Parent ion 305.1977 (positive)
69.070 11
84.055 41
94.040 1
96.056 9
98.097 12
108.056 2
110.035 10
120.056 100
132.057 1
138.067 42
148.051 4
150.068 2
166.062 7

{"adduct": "[M+H]+", "neutral_mass": "304.1899", "formula": "C16H24N4O2", "rdbe": "7", "smiles": "CC(C)n1nccc1NC(=O)C1CC(=O)N(C2CCCC2)C1", "instrument": "Bruker timsTOF Pro 2", "collision_energy": "60 eV", "ccs": "173.5"}
